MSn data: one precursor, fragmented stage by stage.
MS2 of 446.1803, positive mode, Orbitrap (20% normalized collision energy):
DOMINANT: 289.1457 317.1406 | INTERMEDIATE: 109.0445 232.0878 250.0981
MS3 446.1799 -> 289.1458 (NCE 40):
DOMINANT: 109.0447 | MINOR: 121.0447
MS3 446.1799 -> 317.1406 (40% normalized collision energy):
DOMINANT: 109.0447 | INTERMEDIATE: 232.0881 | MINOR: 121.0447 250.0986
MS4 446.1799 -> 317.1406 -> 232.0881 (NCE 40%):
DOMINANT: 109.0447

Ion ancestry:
C22H23F3N5O2+ -(C7H5F2NO)-> C15H18FN4O+
C22H23F3N5O2+ -(C6H5F2N)-> C16H18FN4O2+ -(C4H7NO)-> C12H11FN3O+
- Which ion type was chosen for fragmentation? [M+H]+
- Neutral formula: C22H22F3N5O2
- Please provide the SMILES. CCc1c(C(=O)N(CC)CC(=O)Nc2c(F)cccc2F)nnn1Cc1ccc(F)cc1
